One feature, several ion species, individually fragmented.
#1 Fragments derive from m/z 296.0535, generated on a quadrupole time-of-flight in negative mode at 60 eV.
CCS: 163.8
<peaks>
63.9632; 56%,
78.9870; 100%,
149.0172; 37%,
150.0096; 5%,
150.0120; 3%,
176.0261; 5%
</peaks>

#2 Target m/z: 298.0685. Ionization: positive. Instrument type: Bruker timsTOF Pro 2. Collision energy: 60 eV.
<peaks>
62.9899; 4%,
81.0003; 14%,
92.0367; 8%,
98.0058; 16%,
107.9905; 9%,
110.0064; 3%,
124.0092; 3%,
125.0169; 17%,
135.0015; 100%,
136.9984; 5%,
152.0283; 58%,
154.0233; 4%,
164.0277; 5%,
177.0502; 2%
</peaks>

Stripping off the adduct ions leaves 297.0608 from 296.0535 as [M-H]-; 297.0612 from 298.0685 as [M+H]+.
Suggest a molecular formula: C12H15N3O2S2
Note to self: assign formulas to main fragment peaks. from the [M-H]- precursor, 150.0120 C6H4N3S-, 149.0172 C7H5N2S-, 78.9870 CH3O2S-, 63.9632 O2S-
2D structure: CC(Nc1ncnc2ccsc12)C1(S(C)(=O)=O)CC1
Name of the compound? N-[1-(1-methanesulfonylcyclopropyl)ethyl]thieno[3,2-d]pyrimidin-4-amine
